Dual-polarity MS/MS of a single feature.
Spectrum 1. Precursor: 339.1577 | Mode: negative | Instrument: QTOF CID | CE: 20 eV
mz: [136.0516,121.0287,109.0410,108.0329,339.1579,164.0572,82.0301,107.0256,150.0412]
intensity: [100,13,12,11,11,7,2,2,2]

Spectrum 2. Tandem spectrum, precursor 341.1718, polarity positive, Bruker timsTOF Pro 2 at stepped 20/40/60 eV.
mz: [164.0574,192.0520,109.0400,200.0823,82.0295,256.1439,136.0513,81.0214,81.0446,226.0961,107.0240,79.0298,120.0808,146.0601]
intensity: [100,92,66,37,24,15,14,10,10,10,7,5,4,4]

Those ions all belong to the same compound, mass 340.1650 from 339.1577 as [M-H]-, 340.1645 from 341.1718 as [M+H]+.
Q: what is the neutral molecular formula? C17H20N6O2. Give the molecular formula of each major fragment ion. from the [M-H]- precursor, 164.0572 C6H6N5O-; 108.0329 C3H2N5-. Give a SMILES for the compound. CCC(C)c1ccc(NC(=O)Cn2nnc3c(cnn3C)c2=O)cc1. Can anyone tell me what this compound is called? N-[4-(butan-2-yl)phenyl]-2-{7-methyl-4-oxo-3H,4H,7H-pyrazolo[3,4-d][1,2,3]triazin-3-yl}acetamide.
